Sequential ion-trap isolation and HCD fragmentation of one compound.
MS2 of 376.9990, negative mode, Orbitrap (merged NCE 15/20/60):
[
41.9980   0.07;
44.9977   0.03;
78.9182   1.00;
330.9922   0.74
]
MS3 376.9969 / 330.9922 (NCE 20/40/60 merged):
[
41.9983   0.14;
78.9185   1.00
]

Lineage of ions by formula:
C12H14BrN2O7-, minus CH2O2 gives C11H12BrN2O5-
{"adduct": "[M+HCOO]-", "formula": "C11H13BrN2O5", "class": "Pyrimidine 2-deoxyribonucleosides", "name": "Brivudine", "smiles": "C1C(O)C(CO)OC1n1cc(C=CBr)c(=O)[nH]c1=O"}
